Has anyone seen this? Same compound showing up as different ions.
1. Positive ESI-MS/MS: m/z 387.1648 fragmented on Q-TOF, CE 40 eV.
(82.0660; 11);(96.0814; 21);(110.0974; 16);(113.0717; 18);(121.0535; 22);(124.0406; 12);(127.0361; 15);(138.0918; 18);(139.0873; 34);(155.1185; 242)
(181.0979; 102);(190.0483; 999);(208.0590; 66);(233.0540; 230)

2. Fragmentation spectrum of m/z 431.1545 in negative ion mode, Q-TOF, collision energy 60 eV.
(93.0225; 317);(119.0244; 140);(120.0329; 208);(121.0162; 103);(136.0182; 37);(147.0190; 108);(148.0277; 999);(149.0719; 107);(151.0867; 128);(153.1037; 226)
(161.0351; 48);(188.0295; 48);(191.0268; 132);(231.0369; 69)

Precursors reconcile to 386.1575 from 387.1648 as [M+H]+; 386.1563 from 431.1545 as [M+HCOO]-.
FORMULA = C17H21F3N4O3
FRAGMENTS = from the [M+H]+ precursor, 233.0540 C9H8F3N2O2+; 190.0483 C8H7F3NO+; 155.1185 C8H15N2O+
SMILES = O=C1CC2(CCN(C(=O)NCc3cccc(OCC(F)(F)F)n3)CC2)CN1
